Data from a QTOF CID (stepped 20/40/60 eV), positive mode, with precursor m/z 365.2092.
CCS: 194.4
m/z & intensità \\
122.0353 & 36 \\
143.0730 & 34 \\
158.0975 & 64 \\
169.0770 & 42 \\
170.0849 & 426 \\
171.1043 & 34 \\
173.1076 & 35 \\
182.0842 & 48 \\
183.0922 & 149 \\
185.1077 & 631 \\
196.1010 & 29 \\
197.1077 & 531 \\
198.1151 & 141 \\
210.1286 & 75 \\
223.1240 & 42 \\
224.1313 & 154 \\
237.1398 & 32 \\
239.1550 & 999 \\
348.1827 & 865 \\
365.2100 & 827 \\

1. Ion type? [M+H]+
2. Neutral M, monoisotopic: 364.2012
3. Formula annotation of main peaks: 348.1827 C20H22N5O+, 239.1550 C16H19N2+, 224.1313 C15H16N2+, 198.1151 C13H14N2+, 197.1077 C13H13N2+, 185.1077 C12H13N2+, 183.0922 C12H11N2+, 170.0849 C11H10N2+
4. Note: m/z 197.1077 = C13H13N2+
5. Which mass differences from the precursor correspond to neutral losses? H3N (ammonia) to 348.1827
6. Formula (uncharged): C20H24N6O
7. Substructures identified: amide, aniline nitrogen, benzene ring, pyridine, piperidine, imidazole
8. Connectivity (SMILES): Cc1cnc2c(C)cccc2c1N1CCC(n2cnc(C(N)=O)c2N)CC1
